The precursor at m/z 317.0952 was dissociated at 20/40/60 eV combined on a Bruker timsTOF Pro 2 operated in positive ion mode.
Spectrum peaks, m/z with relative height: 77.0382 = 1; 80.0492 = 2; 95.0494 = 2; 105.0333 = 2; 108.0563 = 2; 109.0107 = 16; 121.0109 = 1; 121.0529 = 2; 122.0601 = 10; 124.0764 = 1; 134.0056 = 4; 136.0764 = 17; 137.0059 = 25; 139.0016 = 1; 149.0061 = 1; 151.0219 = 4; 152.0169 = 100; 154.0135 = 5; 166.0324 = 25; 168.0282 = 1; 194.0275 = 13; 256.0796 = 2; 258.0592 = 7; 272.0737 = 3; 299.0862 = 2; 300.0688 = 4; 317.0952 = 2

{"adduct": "[M+H]+", "neutral_mass": "316.0882", "precursor_ion": "C16H17N2O3S+", "fragments": "258.0592 C14H12NO2S+; 194.0275 C9H8NO2S+; 166.0324 C8H8NOS+; 152.0169 C7H6NOS+; 137.0059 C7H5OS+; 134.0056 C7H4NS+; 122.0601 C7H8NO+; 109.0107 C6H5S+", "formula": "C16H16N2O3S", "smiles": "O(C)c1ccc(NC(=O)c2ccccc2SCC(N)=O)cc1"}
